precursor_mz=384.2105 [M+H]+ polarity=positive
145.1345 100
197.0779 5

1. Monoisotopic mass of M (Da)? 383.2020
2. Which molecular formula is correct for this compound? C19H27F2N3O3
3. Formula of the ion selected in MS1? C19H28F2N3O3+
4. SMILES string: COCCN1CCN(C(=O)NC2CCCc3cc(OC(F)F)ccc32)CC1
5. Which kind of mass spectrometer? Bruker timsTOF Pro 2
6. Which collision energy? 20 eV
7. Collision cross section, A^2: 186.8
